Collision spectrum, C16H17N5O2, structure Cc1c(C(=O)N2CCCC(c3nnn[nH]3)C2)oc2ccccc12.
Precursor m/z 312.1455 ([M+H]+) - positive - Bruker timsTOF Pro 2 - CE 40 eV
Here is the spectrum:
"mass/charge","Abund","Annotation"
"77.039","20","C6H5+"
"103.055","121","C8H7+"
"131.050","26","C9H7O+"
"159.044","1000","C10H7O2+"
